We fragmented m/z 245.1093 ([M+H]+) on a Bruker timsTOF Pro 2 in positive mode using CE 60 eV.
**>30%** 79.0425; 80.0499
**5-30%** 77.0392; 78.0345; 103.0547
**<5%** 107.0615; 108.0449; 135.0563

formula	C14H13FN2O
smiles	O=C(NCCc1cccc(F)c1)c1cccnc1
name	N-[2-(3-fluorophenyl)ethyl]pyridine-3-carboxamide
